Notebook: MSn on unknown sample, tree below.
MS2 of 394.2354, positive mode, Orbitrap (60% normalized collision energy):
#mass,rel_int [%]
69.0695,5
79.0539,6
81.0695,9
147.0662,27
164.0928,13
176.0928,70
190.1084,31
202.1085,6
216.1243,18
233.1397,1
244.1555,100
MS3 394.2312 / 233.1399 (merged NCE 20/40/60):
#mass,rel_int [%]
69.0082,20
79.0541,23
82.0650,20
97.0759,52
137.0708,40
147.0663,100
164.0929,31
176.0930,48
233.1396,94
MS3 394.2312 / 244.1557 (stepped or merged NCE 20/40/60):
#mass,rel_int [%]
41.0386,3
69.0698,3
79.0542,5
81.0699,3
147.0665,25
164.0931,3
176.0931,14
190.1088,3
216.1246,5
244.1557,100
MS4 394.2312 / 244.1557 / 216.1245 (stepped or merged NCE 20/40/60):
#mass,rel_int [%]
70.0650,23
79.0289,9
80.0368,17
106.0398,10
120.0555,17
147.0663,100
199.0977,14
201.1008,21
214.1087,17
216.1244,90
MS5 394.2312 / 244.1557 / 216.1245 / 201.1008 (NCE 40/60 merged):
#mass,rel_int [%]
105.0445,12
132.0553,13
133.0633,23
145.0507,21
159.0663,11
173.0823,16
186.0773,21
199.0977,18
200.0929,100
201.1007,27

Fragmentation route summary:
C21H28N7O+, minus C8H10N2O gives C13H18N5+, minus C2H4 gives C11H14N5+, minus CH3 gives C10H11N5+
1. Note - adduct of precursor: [M+H]+
2. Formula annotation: C21H27N7O
3. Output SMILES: Cc1nc(N2CCC(COc3cc(C4CCC4)ncn3)CC2)c2cnn(C)c2n1
